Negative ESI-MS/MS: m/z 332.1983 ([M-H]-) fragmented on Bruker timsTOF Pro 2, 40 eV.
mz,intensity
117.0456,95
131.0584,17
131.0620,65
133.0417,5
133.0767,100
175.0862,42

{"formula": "C18H27N3O3", "smiles": "C(C)CCN(CCO)CC(=O)N1c2ccccc2NC(=O)CC1C"}
